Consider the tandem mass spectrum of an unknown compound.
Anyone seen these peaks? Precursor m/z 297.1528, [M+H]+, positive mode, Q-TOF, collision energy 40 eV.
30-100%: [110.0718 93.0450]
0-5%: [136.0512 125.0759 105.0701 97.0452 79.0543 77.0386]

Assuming [M+H]+, what neutral mass results? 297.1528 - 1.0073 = 296.1455 Da.
Accurate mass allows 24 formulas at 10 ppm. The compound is C14H18F2N4O (+2.2 ppm, 7 rings plus double bonds).
Breaking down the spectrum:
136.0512 C6H6N3O+, loss of C8H13F2N
110.0718 C5H8N3+, loss of C9H11F2NO
105.0701 C8H9+, loss of C6H10F2N4O
97.0452 C6H6F+, loss of C8H13FN4O
93.0450 C5H5N2+, loss of C9H14F2N2O
Substructures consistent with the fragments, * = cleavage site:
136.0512 *C(=O)NCc1cnccn1
110.0718 *NCc1cnccn1
93.0450 *Cc1cnccn1
Everything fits O=C(NCc1cnccn1)NC1CCC2(CC1)CC2(F)F, a C14H18F2N4O molecule.
